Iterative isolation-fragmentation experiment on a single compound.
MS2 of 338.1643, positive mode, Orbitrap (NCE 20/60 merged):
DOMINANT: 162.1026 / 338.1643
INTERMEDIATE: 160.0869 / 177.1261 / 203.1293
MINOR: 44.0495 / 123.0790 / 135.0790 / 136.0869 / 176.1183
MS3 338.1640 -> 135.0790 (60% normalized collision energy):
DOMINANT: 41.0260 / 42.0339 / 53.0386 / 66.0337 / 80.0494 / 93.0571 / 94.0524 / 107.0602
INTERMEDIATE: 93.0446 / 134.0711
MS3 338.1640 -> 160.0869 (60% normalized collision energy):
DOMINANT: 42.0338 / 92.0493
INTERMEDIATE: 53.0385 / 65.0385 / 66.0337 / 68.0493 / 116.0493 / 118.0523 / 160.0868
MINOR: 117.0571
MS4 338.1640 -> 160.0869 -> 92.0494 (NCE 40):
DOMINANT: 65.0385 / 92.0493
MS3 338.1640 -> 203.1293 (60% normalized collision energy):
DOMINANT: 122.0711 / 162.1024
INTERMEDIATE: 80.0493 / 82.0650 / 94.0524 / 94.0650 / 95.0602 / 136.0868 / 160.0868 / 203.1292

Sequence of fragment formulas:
C15H24N5O2S+ -(C8H15N2O2S)-> C7H9N3+
C15H24N5O2S+ -(C6H14N2O2S)-> C9H10N3+ -(C3H4N2)-> C6H6N+
C15H24N5O2S+ -(C4H9NO2S)-> C11H15N4+
adduct: [M+H]+
formula: C15H23N5O2S
name: 4-methyl-6-[5-(pyrrolidine-1-sulfonyl)-octahydropyrrolo[3,4-c]pyrrol-2-yl]pyrimidine
smiles: Cc1cc(N2CC3CN(S(=O)(=O)N4CCCC4)CC3C2)ncn1
